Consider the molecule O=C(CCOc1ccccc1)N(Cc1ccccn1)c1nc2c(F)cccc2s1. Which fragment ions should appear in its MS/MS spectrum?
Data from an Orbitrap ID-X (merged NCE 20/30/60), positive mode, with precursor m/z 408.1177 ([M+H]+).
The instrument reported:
Intense [over 30%]: m/z 110.0595 / 260.0651
Moderate [5 to 30%]: m/z 93.0568 / 107.0487 / 107.0598 / 243.0384 / 408.1169
Faint [up to 5%]: m/z 65.0382 / 79.0537 / 92.0491 / 149.0592 / 154.0116 / 314.0758
